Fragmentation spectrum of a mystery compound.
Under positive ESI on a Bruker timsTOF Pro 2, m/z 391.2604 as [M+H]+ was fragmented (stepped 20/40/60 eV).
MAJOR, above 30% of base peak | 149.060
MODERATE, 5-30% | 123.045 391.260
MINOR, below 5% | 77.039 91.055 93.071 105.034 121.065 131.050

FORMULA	C22H34N2O4
SMILES	CCC(CC)(CC)C(=O)NCC1COCCN1Cc1ccc2c(c1)OCCO2
